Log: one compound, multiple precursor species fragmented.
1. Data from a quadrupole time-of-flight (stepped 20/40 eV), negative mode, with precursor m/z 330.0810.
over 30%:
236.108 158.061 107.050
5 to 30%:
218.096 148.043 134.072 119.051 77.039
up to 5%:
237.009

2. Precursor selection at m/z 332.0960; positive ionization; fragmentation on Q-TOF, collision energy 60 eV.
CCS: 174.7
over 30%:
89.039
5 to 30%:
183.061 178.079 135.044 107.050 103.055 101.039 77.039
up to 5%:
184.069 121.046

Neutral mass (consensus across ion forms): 331.0883 from 330.0810 as [M-H]-; 331.0887 from 332.0960 as [M+H]+
FORMULA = C17H17NO4S
FRAGMENTS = from the [M+H]+ precursor, 135.044 C8H7O2+, 107.050 C7H7O+, 103.055 C8H7+, 89.039 C7H5+, 77.039 C6H5+
SMILES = CN(C(=O)c1cccc(CO)c1)C1CS(=O)(=O)c2ccccc21
